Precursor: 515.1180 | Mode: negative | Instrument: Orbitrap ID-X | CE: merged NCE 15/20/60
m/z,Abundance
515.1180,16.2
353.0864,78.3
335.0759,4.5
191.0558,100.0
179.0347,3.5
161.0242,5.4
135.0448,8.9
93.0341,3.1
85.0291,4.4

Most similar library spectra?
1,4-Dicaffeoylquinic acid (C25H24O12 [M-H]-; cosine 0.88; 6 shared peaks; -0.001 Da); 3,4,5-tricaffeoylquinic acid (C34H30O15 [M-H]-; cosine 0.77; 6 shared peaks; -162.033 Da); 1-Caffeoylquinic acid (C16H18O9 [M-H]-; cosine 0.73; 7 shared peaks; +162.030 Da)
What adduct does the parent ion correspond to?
[M-H]-
MolecularFormula:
C25H24O12
Chemical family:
Alcohols and polyols
Proposed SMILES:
O=C(C=Cc1ccc(O)c(O)c1)OC1CC(OC(=O)C=Cc2ccc(O)c(O)c2)(C(=O)O)CC(O)C1O
Identify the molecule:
Cynarin
Known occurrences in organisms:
Echinacea angustifolia, Cynara cardunculus, Echinacea purpurea, Xanthium strumarium and 6 more
